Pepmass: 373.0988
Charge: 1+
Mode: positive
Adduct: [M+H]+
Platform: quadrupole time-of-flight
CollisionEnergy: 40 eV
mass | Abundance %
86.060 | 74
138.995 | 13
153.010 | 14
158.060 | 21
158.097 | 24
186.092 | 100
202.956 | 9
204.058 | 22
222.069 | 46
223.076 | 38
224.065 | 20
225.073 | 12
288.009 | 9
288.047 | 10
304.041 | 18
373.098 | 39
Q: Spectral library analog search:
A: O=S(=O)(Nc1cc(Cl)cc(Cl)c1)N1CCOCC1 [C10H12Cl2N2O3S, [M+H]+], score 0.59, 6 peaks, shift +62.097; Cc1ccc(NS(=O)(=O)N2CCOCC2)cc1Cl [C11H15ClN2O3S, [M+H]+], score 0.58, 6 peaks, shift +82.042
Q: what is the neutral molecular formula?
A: C16H21ClN2O4S
Q: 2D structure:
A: O=C(c1cc(S(=O)(=O)N2CCOCC2)ccc1Cl)N1CCCCC1
Q: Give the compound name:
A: 4-[4-chloro-3-(piperidine-1-carbonyl)benzenesulfonyl]morpholine
